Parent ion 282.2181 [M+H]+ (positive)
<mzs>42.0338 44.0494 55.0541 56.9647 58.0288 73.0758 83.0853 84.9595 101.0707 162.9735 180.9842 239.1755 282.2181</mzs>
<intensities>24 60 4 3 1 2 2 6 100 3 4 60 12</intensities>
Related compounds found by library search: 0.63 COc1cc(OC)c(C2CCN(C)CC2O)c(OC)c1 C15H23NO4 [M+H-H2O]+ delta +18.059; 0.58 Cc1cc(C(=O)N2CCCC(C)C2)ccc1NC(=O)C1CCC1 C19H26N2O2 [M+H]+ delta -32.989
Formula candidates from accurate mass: C8H27N9S (-0.7 ppm), C15H27N3O2 (+1.8 ppm), C12H28FN3O3 (-2.3 ppm), C10H28ClN7 (+4.8 ppm)
Anyone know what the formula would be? C15H27N3O2
Loss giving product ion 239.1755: C2H5N
Putative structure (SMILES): CCCC1CCCCC1CNC(=O)N1CC(=O)N(C)C1
Which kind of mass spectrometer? Orbitrap ID-X, MSn scans merged into one pseudo-MS2
Energy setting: NCE 15/20/40/60 merged
